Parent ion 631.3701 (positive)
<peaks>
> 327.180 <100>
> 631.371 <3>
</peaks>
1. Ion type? [2M+Na]+
2. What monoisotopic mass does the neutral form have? 304.1899
3. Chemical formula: C16H24N4O2
4. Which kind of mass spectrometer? Bruker timsTOF Pro 2
5. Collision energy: 20 eV
6. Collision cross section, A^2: 249.0
